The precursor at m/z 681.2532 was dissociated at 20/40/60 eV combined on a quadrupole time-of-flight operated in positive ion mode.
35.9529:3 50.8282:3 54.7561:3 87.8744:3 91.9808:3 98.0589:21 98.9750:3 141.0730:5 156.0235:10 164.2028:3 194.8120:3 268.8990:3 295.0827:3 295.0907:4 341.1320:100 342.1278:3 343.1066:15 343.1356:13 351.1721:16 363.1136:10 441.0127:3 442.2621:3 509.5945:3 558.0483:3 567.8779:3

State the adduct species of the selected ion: [2M+H]+. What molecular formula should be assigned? C16H18F2N2O4. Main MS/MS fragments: 98.0589 C5H8NO+. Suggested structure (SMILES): CCOC(=O)c1cc(F)c(F)cc1NC(=O)C1CCN(C(C)=O)C1. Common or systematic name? ethyl 2-(1-acetylpyrrolidine-3-amido)-4,5-difluorobenzoate.
